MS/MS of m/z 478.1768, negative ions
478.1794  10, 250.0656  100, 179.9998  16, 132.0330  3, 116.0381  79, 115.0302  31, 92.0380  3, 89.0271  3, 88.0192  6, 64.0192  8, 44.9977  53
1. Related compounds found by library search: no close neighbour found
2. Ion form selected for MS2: [M+HCOO]-
3. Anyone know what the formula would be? C20H27N5O4S
4. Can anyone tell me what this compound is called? 1-{3-[5-(PYRROLIDINE-1-SULFONYL)-1H-1,3-BENZODIAZOL-1-YL]PROPANOYL}PIPERIDINE-4-CARBOXAMIDE
5. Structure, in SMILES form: NC(=O)C1CCN(C(=O)CCn2cnc3cc(S(=O)(=O)N4CCCC4)ccc32)CC1
6. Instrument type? Orbitrap ID-X, MSn scans merged into one pseudo-MS2
7. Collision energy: NCE 15/20/40/60 merged
